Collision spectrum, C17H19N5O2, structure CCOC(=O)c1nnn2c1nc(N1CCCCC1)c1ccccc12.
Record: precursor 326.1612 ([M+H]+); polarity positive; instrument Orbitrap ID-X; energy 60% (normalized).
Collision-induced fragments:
69.0697[30] (C5H9+) | 84.0806[100] (C5H10N+) | 129.0445[15] | 131.0602[24] | 143.0602[40] | 146.0711[16] | 158.0710[22] | 169.0395[20] | 169.0759[31] | 214.1337[54] | 224.1181[17] | 242.1286[47]
